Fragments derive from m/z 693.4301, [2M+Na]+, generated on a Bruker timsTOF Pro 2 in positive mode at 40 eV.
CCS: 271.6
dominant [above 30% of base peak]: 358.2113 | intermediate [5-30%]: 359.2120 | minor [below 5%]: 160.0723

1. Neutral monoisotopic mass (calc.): 335.2209
2. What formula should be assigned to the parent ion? C36H58N6NaO6+
3. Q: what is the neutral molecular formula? C18H29N3O3
4. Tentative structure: CC(C)CN1CCOC(CNC(=O)N2CCCC2c2ccco2)C1
